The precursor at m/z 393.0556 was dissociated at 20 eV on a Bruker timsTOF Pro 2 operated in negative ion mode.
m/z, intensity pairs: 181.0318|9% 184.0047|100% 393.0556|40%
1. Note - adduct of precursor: [M-H]-
2. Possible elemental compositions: C10H19ClN2O12 (+0.6 ppm), C15H17F3N2O3S2 (-1.0 ppm), C11H17F3N2O8S (-7.3 ppm), C14H12F2N8S2 (+8.7 ppm), C15H17ClF6OS (+9.1 ppm); 222 CHNOPSFCl formulas within 10 ppm
3. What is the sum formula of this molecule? C15H17F3N2O3S2
4. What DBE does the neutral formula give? 7
5. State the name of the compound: 3-(2,3-dihydro-1H-indene-5-sulfonyl)-N-(2,2,2-trifluoroethyl)-1,3-thiazolidine-4-carboxamide
6. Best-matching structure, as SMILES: O=C(NCC(F)(F)F)C1CSCN1S(=O)(=O)c1ccc2c(c1)CCC2
